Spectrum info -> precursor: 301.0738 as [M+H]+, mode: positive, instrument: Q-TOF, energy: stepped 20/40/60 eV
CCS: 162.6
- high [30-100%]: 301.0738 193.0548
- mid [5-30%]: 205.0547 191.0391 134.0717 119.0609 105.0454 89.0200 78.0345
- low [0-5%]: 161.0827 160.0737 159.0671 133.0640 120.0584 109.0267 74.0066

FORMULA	C12H11F3N4S
SMILES	Cn1c(SCCC(F)=C(F)F)nnc1-c1cccnc1
